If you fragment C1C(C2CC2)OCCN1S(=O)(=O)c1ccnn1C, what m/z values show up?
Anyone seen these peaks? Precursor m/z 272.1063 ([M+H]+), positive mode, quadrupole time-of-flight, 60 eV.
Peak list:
[70.0665,28] C4H8N+
[80.0496,31] C5H6N+
[81.0453,999] C4H5N2+
[82.0664,38] C5H8N+
[83.0609,400] C4H7N2+
[93.0586,44] C6H7N+
[95.0608,89]
[96.0821,32] C6H10N+
[97.0411,33]
Collision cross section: 164.3
